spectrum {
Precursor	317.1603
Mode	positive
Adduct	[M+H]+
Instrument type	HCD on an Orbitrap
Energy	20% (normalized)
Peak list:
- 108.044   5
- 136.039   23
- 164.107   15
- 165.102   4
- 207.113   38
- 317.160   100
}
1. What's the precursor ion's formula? C16H21N4O3+
2. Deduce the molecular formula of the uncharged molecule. C16H20N4O3
3. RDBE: 9
4. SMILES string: CC(C)C(NC(=O)c1cccc(=O)n1C)c1nc(C2CC2)no1
